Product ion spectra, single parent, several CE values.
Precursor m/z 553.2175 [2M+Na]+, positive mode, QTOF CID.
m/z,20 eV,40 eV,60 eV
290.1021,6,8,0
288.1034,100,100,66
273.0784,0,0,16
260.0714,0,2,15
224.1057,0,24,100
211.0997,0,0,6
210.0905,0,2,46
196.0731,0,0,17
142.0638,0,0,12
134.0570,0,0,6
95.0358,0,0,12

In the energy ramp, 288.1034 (C14H19NNaO2S+) starts as the base peak and 224.1057 (C13H15NNaO+) ends as it.
Q: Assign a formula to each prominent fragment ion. 288.1034 C14H19NNaO2S+; 260.0714 C12H15NNaO2S+; 224.1057 C13H15NNaO+; 196.0731 C11H11NNaO+; 142.0638 C8H9NNa+. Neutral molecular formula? C14H19NO2S. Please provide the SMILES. CS(=O)CCNC(=O)C1(c2ccccc2)CCC1.
